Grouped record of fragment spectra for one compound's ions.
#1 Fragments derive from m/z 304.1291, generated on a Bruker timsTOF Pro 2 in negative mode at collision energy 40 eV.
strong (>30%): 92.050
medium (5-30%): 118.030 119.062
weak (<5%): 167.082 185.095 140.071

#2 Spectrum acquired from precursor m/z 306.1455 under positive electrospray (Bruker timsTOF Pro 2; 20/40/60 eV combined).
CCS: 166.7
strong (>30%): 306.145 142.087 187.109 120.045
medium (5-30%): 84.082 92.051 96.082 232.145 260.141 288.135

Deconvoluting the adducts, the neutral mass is 305.1364 from 304.1291 as [M-H]-, 305.1382 from 306.1455 as [M+H]+.
Formula: C15H19N3O4. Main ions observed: from the [M+H]+ precursor, 187.109 C8H15N2O3+; 142.087 C7H12NO2+; 120.045 C7H6NO+; 92.051 C6H6N+; 84.082 C5H10N+. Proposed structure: O=C(Cc1cccnc1)NC1CCCCN(CC(=O)O)C1=O. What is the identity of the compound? 2-{2-oxo-3-[2-(pyridin-3-yl)acetamido]azepan-1-yl}acetic acid.
